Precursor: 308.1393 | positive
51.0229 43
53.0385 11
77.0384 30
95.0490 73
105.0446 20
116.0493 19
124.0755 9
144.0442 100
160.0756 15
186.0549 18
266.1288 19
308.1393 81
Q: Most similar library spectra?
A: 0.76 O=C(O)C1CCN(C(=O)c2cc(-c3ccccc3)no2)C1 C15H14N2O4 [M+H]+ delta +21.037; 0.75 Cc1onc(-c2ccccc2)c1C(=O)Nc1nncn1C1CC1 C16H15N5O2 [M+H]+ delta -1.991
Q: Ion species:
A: [M+H]+
Q: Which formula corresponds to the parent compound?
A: C18H17N3O2
Q: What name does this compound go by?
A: N-(4,6-dimethylpyridin-2-yl)-5-methyl-3-phenyl-1,2-oxazole-4-carboxamide
Q: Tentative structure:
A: c1(C)cc(C)cc(NC(=O)c2c(-c3ccccc3)noc2C)n1
Q: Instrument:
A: Orbitrap ID-X, MSn scans merged into one pseudo-MS2
Q: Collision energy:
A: NCE 20/30/40/60 merged
